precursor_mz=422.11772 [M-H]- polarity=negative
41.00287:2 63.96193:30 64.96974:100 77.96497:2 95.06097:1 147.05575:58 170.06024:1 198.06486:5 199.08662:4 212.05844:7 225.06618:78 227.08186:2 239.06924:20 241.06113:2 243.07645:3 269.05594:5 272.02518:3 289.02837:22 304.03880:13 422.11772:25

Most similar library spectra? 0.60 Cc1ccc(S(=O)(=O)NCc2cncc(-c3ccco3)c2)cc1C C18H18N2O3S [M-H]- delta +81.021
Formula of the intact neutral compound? C22H21N3O4S
Major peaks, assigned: 304.03880 C13H10N3O4S-; 289.02837 C13H9N2O4S-; 272.02518 C13H8N2O3S-; 225.06618 C13H9N2O2-; 212.05844 C12H8N2O2-; 199.08662 C12H11N2O-; 64.96974 HO2S-; 63.96193 O2S-
Q: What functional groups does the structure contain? lactam, sulfonamide, benzene ring, pyridine
Elucidated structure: Cc1ccc(CNS(=O)(=O)c2ccc3c(c2)C(=O)N(C)c2ncccc2O3)cc1C
Instrument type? Orbitrap ID-X
Energy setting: 45% (normalized)
